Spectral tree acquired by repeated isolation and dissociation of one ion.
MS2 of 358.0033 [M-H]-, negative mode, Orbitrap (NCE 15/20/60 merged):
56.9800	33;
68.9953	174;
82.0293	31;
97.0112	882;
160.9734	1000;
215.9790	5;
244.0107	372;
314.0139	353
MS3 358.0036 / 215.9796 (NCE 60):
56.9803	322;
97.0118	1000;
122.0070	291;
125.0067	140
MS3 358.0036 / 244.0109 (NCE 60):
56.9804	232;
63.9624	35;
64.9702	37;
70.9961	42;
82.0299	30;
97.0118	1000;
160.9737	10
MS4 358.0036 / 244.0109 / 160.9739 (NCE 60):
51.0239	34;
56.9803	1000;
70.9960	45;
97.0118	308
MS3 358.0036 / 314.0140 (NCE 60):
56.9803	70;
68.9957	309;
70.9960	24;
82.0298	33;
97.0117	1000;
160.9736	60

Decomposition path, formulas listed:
C11H11F3NO5S2-, minus C4H5F3O2 gives C7H6NO3S2-
C11H11F3NO5S2-, minus C2HF3O2 gives C9H10NO3S2-, minus C4H5NO gives C5H5O2S2-
C11H11F3NO5S2-, minus CO2 gives C10H11F3NO3S2-
Q: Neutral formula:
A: C11H12F3NO5S2
Q: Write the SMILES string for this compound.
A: c1(S(=O)(=O)N2CCC(O)(C(F)(F)F)C2)c(C)csc1C(=O)O
